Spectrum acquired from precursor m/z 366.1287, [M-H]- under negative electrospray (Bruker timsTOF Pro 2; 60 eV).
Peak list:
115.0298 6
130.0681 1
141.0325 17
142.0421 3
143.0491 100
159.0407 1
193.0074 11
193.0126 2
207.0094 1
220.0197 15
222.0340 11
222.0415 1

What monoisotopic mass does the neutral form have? 367.1354
Q: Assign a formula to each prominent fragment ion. 222.0340 C9H8N3O2S-; 220.0197 C9H6N3O2S-; 193.0074 C8H5N2O2S-
Looking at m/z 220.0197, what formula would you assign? C9H6N3O2S-
Lost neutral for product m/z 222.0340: C11H12
Write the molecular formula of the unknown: C20H21N3O2S
Candidate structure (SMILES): Cc1ccc2c(c1)C(Nc1ncnc3ccc(S(C)(=O)=O)cc13)CCC2
